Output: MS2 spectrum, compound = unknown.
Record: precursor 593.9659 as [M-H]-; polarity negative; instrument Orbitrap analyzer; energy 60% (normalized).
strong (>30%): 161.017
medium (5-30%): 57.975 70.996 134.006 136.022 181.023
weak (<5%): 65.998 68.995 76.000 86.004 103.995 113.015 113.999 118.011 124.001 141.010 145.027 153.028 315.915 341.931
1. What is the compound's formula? C20H14Cl3F6N3O3S
2. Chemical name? Lotilaner
3. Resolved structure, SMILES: Cc1cc(C2=NOC(c3cc(Cl)c(Cl)c(Cl)c3)(C(F)(F)F)C2)sc1C(=O)NCC(=O)NCC(F)(F)F
